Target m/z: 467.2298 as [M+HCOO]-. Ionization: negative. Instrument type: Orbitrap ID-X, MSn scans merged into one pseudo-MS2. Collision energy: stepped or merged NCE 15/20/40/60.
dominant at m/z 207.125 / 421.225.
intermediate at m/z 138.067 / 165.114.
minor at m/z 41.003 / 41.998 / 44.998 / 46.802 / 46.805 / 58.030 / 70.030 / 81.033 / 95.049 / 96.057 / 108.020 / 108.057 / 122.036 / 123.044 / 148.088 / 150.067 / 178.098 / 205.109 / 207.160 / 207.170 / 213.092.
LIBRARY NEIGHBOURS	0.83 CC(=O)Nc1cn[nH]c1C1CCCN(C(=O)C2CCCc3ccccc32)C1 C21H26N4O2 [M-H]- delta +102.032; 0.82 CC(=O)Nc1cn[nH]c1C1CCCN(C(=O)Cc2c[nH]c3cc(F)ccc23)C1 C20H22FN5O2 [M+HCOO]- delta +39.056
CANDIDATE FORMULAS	C24H30N4O3 (-0.5 ppm), C21H31FN4O4 (-3.2 ppm), C12H33F2N8O4P (-3.4 ppm), C14H31ClF4N8 (+4.7 ppm); 40 CHNOPSFCl formulas within 5 ppm
FORMULA	C24H30N4O3
FRAGMENTS	421.225 C24H29N4O3-; 207.125 C10H15N4O-; 165.114 C8H13N4-; 150.067 C7H8N3O-; 138.067 C6H8N3O-; 96.057 C4H6N3-
RDBE	12
SMILES	CC(=O)Nc1cn[nH]c1C1CCCN(C(=O)Cc2coc3cc(C)c(C(C)C)cc23)C1
